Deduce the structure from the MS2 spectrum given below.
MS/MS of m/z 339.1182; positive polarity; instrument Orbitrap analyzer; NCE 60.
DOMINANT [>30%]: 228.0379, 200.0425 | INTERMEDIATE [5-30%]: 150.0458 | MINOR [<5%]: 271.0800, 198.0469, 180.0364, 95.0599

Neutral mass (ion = [M+H]+): 339.1182 - 1.0073 = 338.1109 Da.
Formula: C14H13F3N6O, +1.9 ppm, RDBE 10 (one of 39 candidates at 5 ppm).
How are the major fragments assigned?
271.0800 C11H10F3N4O+, loss of C3H4N2
228.0379 C9H5F3N3O+, loss of C5H9N3
200.0425 C8H5F3N3+, loss of C6H9N3O
180.0364 C8H4F2N3+, loss of C6H10FN3O
Interpreted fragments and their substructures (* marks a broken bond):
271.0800 *CCNC(=O)c1cnc2c(c1)c(C(F)(F)F)nn2C
228.0379 *C(=O)c1cnc2c(c1)c(C(F)(F)F)nn2C
200.0425 *c1cnc2c(c1)c(C(F)(F)F)nn2C
Everything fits Cn1nc(C(F)(F)F)c2cc(C(=O)NCCn3cccn3)cnc21, a C14H13F3N6O molecule.
